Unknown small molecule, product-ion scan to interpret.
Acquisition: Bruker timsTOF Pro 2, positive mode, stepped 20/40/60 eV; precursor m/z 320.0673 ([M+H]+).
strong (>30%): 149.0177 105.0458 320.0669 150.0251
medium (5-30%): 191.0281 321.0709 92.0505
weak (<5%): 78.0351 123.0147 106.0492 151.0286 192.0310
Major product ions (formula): 191.0281 C9H7N2OS+, 150.0251 C7H6N2S+
Assign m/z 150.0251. C7H6N2S+
Formula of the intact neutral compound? C15H11F2N3OS
Enter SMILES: O=C(CSc1ncc2ccccn12)Nc1ccc(F)c(F)c1
